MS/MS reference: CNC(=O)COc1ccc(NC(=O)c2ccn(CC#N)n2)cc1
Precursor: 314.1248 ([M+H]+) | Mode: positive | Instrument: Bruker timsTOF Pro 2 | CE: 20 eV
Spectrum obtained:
122.061 / 0.070 [C7H8NO+]; 134.036 / 1.000 [C6H4N3O+]; 227.094 / 0.021 [C12H11N4O+]; 241.073 / 0.094 [C12H9N4O2+]; 242.080 / 0.387; 255.088 / 0.300 [C13H11N4O2+]; 283.084 / 0.073 [C14H11N4O3+]; 296.117 / 0.031 [C15H14N5O2+]; 314.126 / 0.212 [C15H16N5O3+]
CCS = 182.7
